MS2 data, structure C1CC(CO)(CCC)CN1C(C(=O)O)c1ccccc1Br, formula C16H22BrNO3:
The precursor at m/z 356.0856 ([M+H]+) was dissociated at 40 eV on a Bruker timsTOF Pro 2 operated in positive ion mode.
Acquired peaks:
82.0654 (29), 96.0814 (95), 112.1133 (47), 126.1286 (210), 134.0372 (999), 142.1240 (70), 144.1392 (202), 168.9654 (95), 310.0802 (204), 356.0860 (41)
CCS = 170.9
